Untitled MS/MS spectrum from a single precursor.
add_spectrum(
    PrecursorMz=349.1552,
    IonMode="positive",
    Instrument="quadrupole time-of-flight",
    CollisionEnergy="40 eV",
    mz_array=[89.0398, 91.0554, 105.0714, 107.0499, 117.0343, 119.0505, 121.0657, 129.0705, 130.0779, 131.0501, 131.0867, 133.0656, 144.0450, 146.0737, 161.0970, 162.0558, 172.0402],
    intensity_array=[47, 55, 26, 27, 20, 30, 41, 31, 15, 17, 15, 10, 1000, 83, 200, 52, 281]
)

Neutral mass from [M+H]+: 349.1552 - 1.0073 = 348.1479 Da.
Tolerance 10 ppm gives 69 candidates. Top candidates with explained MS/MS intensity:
C14H20N8OS -0.4 ppm, 100%
C21H20N2O3 +1.5 ppm, 100%
C18H21FN2O4 -1.8 ppm, 100%
C16H21ClN6O +4.0 ppm, 100%
C15H21N6O2P +4.5 ppm, 100%
Tie-break: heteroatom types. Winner C21H20N2O3 (+1.5 ppm, RDBE 13); runner-up C14H20N8OS needs more element kinds.
Peak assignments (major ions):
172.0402 C10H6NO2+, loss of C11H15NO
161.0970 C11H13O+, loss of C10H8N2O2
146.0737 C10H10O+, loss of C11H11N2O2
144.0450 C9H6NO+, loss of C12H15NO2
91.0554 C7H7+, loss of C14H14N2O3; benzyl/tropylium
The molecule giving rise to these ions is COc1cccc(C2CCCN2C(=O)c2cc3ccccc3c(=O)[nH]2)c1 (C21H20N2O3).
